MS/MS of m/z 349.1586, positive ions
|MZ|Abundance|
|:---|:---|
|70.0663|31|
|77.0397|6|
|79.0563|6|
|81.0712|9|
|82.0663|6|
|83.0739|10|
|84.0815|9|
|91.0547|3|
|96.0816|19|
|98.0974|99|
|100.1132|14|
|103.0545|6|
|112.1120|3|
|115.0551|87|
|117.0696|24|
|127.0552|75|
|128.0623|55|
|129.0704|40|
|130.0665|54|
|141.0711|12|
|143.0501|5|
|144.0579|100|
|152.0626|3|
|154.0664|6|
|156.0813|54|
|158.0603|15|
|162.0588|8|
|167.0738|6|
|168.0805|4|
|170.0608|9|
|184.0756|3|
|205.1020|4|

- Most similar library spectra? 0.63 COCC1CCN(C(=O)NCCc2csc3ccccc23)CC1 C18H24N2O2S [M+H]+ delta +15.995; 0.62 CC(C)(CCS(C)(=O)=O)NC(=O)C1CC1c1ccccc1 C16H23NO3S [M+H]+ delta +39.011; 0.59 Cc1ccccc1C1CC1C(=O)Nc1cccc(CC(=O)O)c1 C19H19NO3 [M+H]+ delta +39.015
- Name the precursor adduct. [M+H]+
- Candidate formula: C18H24N2O3S
- Major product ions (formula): 156.0813 C11H10N+; 144.0579 C10H8O+; 129.0704 C10H9+; 128.0623 C10H8+; 127.0552 C10H7+; 115.0551 C9H7+; 98.0974 C6H12N+; 70.0663 C4H8N+
- Structure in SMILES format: O=S(=O)(NCCOc1cccc2ccccc12)N1CCCCCC1
- MS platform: Bruker timsTOF Pro 2
- CE: 60 eV
- Collision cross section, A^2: 172.8
